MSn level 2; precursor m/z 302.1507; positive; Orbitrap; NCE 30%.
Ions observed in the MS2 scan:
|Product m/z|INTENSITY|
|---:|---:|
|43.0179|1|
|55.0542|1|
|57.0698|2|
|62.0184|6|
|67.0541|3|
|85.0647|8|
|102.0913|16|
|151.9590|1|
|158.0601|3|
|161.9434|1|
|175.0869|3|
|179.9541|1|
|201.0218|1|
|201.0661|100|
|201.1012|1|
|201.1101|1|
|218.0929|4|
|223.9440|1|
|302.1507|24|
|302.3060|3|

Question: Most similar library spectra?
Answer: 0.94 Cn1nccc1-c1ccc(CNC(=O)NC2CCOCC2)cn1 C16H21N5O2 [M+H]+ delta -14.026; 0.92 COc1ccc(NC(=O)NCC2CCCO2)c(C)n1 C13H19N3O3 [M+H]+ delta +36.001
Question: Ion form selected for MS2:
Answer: [M+H]+
Question: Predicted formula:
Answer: C16H19N3O3
Question: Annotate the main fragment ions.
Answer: 201.0661 C11H9N2O2+; 102.0913 C5H12NO+; 85.0647 C5H9O+
Question: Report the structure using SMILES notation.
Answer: O=C(NCc1cncc(-c2ccoc2)c1)NC1CCOCC1
